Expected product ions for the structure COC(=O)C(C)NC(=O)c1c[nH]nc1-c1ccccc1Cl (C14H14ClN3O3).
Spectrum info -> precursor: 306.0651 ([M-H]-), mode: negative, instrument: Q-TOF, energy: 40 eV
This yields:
Large, 30-100%: 177.023 [C9H6ClN2-]
Medium, 5-30%: 141.045 [C9H5N2-]; 169.041 [C10H5N2O-]; 184.051 [C10H6N3O-]; 210.066 [C12H8N3O-]; 246.043 [C12H9ClN3O-]
Small, 0-5%: 141.047; 167.060; 223.040
